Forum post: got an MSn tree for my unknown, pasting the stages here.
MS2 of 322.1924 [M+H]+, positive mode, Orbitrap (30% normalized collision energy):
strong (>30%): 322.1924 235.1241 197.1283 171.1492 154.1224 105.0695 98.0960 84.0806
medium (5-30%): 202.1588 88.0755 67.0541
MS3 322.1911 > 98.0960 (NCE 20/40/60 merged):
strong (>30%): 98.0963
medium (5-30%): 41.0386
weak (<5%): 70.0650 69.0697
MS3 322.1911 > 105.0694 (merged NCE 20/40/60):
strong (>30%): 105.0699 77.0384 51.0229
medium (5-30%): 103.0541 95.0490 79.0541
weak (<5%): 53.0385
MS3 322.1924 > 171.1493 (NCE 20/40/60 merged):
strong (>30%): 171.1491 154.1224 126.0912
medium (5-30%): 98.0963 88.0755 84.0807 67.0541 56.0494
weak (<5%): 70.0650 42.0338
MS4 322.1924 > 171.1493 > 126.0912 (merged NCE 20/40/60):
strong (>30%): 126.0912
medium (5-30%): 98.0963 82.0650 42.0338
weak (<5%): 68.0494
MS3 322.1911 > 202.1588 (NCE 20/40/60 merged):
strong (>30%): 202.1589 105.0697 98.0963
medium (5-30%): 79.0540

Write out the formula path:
C17H25FN3O2+ -(C11H13FN2O2)-> C6H12N+
C17H25FN3O2+ -(C9H16FN3O2)-> C8H9+
C17H25FN3O2+ -(C8H6FNO)-> C9H19N2O+ -(C2H7N)-> C7H12NO+
What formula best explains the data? C17H24FN3O2. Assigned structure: O=C(NCc1ccc(F)cc1)NCC1(N2CCOCC2)CCC1.
